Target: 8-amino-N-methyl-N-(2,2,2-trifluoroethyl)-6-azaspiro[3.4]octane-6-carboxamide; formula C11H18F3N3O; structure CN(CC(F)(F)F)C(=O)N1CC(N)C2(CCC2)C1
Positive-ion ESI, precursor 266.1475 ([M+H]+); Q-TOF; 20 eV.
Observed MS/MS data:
abundant (over 30%)	153.1026 [C8H13N2O+]
less abundant (5 to 30%)	85.0402 [C3H5N2O+]; 93.0702 [C7H9+]; 110.0970 [C7H12N+]; 136.0760 [C8H10NO+]; 140.0321 [C4H5F3NO+]; 266.1476 [C11H19F3N3O+]
low abundance (up to 5%)	81.0705 [C6H9+]; 96.0811 [C6H10N+]; 108.0811 [C7H10N+]; 124.0761 [C7H10NO+]; 249.1212 [C11H16F3N2O+]
CCS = 154.7
